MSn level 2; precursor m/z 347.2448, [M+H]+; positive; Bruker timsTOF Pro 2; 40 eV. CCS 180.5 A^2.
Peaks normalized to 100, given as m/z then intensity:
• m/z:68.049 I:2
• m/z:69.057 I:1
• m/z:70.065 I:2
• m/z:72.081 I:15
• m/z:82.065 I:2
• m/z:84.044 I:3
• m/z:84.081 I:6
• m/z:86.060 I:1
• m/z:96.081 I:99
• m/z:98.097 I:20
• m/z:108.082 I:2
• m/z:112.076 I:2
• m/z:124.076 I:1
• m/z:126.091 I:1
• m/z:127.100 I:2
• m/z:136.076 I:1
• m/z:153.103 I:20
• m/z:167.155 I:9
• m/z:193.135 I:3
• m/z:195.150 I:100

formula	C19H30N4O2
fragments	195.150 C11H19N2O+; 167.155 C10H19N2+; 153.103 C8H13N2O+; 98.097 C6H12N+; 96.081 C6H10N+; 84.081 C5H10N+; 84.044 C4H6NO+; 72.081 C4H10N+
diagnostic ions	70.065 = pyrrolinium (proline/pyrrolidine immonium)
smiles	CC(C)N1CCC(N2CCC(Oc3ccnc(CN(C)C)c3)C2)C1=O
name	3-({2-[(dimethylamino)methyl]pyridin-4-yl}oxy)-1'-(propan-2-yl)-[1,3'-bipyrrolidin]-2'-one
